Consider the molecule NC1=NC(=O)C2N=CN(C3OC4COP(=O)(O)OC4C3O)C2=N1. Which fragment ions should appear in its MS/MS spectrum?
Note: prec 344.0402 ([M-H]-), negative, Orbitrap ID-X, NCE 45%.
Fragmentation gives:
| m/z | rel. int. | ion |
|---|---|---|
| 78.958 | 37 | O3P- |
| 96.969 | 6 | H2O4P- |
| 133.015 | 18 |  |
| 150.041 | 100 |  |
| 344.039 | 5 | C10H11N5O7P- |
